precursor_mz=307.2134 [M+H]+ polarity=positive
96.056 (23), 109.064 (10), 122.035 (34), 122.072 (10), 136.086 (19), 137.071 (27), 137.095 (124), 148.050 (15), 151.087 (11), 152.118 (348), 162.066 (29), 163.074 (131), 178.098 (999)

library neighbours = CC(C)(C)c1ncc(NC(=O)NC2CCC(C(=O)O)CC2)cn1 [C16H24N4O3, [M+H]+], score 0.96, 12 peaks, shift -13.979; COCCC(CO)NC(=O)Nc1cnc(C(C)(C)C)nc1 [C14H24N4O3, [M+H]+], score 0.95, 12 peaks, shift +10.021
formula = C16H26N4O2
fragments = 178.098 C9H12N3O+; 152.118 C8H14N3+; 122.035 C5H4N3O+
name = 3-(2-tert-butylpyrimidin-5-yl)-1-[1-(oxan-4-yl)ethyl]urea
smiles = O=C(Nc1cnc(C(C)(C)C)nc1)NC(C)C1CCOCC1
instrument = Bruker timsTOF Pro 2
collision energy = 40 eV
ccs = 186.4
